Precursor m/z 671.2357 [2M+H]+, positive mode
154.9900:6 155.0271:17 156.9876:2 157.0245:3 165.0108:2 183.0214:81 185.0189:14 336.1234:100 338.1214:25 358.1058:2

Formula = C15H18ClN5O2
Fragments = 183.0214 C9H8ClO2+; 155.0271 C8H8ClO+; 154.9900 C7H4ClO2+
Smiles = CCOc1cc(Cl)ccc1C(=O)N1CCCC(c2nn[nH]n2)C1
Instrument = Bruker timsTOF Pro 2
Collision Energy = 20/40/60 eV combined
Ccs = 246.6
